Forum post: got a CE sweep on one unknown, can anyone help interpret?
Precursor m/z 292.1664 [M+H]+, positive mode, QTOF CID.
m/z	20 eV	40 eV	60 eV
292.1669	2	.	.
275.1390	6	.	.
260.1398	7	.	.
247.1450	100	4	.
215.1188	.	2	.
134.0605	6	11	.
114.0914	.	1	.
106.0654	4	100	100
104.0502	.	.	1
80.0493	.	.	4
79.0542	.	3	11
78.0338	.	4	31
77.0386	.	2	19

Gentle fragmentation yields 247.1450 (C14H19N2O2+) as the main ion, while stronger fragmentation makes 106.0654 (C7H8N+) the main ion.
Formula	C15H21N3O3
Smiles	CCc1cccnc1C(=O)N1CCCC1(COC)C(N)=O
